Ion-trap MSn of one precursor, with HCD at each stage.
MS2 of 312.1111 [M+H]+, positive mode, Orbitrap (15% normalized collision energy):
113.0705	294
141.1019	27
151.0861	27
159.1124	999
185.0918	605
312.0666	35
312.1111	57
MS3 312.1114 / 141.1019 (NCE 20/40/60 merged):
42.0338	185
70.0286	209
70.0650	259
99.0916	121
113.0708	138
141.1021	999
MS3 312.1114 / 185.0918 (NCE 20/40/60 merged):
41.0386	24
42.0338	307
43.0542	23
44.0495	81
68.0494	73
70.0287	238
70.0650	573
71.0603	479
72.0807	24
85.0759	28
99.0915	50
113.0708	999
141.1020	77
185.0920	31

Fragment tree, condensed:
C14H19ClN3O3+, minus C7H6ClNO2 gives C7H13N2O+
C14H19ClN3O3+, minus C6H6ClN gives C8H13N2O3+
{"formula": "C14H18ClN3O3", "smiles": "C(C)OC(=O)N1CCN(C(=O)Nc2cccc(Cl)c2)CC1", "name": "ethyl 4-[(3-chlorophenyl)carbamoyl]piperazine-1-carboxylate"}
